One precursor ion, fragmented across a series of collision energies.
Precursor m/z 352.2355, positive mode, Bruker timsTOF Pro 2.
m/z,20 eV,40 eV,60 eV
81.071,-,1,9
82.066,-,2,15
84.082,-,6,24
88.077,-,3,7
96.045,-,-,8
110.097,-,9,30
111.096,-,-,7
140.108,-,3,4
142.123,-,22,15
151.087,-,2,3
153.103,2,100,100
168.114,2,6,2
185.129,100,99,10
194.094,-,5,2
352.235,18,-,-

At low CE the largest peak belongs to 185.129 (C9H17N2O2+); by high CE, 153.103 (C8H13N2O+) is largest.
State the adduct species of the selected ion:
[M+H]+
Peak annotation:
185.129 C9H17N2O2+, 153.103 C8H13N2O+, 142.123 C8H16NO+, 110.097 C7H12N+, 84.082 C5H10N+, 82.066 C5H8N+
What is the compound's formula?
C17H29N5O3
Tentative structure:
C1CN(CCOC)CCC1NC(=O)N1CCC(c2nc(C)no2)CC1
Any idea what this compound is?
N-[1-(2-methoxyethyl)piperidin-4-yl]-4-(3-methyl-1,2,4-oxadiazol-5-yl)piperidine-1-carboxamide
